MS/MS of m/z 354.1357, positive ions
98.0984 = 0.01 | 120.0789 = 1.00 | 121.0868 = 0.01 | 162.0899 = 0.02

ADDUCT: [M+Na]+
FORMULA: C16H21N5OS
FRAGMENTS: 120.0789 C6H11NNa+
RDBE: 9
SMILES: Cc1cccc(-n2nnnc2SCC(=O)N2CCC(C)CC2)c1
NAME: 2-{[1-(3-methylphenyl)-1H-1,2,3,4-tetrazol-5-yl]sulfanyl}-1-(4-methylpiperidin-1-yl)ethan-1-one
INSTRUMENT: Bruker timsTOF Pro 2
COLLISION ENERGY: 40 eV
CCS: 190.2
